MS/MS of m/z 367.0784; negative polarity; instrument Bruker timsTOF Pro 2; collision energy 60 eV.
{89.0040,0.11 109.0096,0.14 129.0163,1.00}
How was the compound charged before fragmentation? [M+HCOO]-
MONOISOTOPIC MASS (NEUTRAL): 322.0799
Elemental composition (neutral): C12H16F2N2O4S
Q: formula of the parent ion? C13H17F2N2O6S-
What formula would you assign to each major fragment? 129.0163 C6H3F2O-; 109.0096 C6H2FO-
Annotated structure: CS(=O)(=O)CCNC(=O)NCCOc1ccc(F)cc1F
